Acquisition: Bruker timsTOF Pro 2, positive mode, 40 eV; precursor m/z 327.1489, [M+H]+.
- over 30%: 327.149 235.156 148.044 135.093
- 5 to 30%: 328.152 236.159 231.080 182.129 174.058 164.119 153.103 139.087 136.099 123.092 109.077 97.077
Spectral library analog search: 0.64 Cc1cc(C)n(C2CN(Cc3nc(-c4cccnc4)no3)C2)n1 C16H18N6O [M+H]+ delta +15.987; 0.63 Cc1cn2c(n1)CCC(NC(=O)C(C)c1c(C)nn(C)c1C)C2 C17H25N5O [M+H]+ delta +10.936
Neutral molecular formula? C14H22N4O3S
Calculated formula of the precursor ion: C14H23N4O3S+
Give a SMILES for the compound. C1C(NC(=O)CN2CC(n3nc(C)cc3C)C2)CCS1(=O)=O
Title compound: 2-[3-(3,5-dimethyl-1H-pyrazol-1-yl)azetidin-1-yl]-N-(1,1-dioxo-1lambda6-thiolan-3-yl)acetamide
